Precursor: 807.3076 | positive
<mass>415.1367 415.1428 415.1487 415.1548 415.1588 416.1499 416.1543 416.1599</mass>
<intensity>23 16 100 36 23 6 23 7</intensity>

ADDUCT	[2M+Na]+
FORMULA	C20H20N6O3
PRECURSOR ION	C40H40N12NaO6+
INSTRUMENT	Bruker timsTOF Pro 2
COLLISION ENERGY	40 eV
CCS	281.3
